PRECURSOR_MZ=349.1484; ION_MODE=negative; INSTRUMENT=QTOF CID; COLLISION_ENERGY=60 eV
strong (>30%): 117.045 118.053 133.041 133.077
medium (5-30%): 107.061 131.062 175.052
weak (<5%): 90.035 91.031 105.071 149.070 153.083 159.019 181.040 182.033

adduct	[M-H]-
neutral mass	350.1554
candidate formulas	C17H20F2N4O2 (+0.7 ppm), C14H26F4O3S (+5.1 ppm), C10H23N8O4P (-6.6 ppm); 60 CHNOPSFCl formulas within 10 ppm
formula	C17H20F2N4O2
fragments	175.052 C9H7N2O2-, 133.077 C8H9N2-, 133.041 C7H5N2O-, 118.053 C7H6N2-, 117.045 C7H5N2-
name	4-(difluoromethyl)-N-(3-acetamidophenyl)-1-(2-methylpropyl)-1H-pyrazole-3-carboxamide
smiles	CC(=O)Nc1cccc(NC(=O)c2nn(CC(C)C)cc2C(F)F)c1
